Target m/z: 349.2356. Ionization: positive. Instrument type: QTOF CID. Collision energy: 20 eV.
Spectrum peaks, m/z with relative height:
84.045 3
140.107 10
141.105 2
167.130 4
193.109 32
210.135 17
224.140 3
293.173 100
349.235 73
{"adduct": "[M+H]+", "formula": "C17H28N6O2", "groups": "lactam; urea; piperidine", "smiles": "CC(C)(C)N1CC(NC(=O)N2CCC(Cn3cncn3)CC2)CC1=O"}
